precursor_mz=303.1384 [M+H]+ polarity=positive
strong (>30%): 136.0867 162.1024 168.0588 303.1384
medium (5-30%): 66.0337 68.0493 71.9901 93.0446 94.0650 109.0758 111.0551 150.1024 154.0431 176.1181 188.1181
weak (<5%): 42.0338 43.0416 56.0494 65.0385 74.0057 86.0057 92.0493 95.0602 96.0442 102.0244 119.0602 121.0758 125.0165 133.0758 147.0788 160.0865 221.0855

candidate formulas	C10H23FN2O5S (-0.2 ppm), C13H20ClFN4O (+0.5 ppm), C14H18N6S (-0.8 ppm), C12H20FN4O2P (+1.1 ppm), C11H24F2N2OS2 (+4.3 ppm); 20 CHNOPSFCl formulas within 5 ppm
formula	C14H18N6S
fragments	168.0588 C7H10N3S+; 162.1024 C9H12N3+; 154.0431 C6H8N3S+; 136.0867 C7H10N3+; 66.0337 C4H4N+
groups	piperazine, pyrimidine
smiles	Cc1ccnc(N2CCN(c3nnc(C4CC4)s3)CC2)n1
instrument	Orbitrap ID-X, MSn scans merged into one pseudo-MS2
collision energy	NCE 20/30/40/45/60 merged
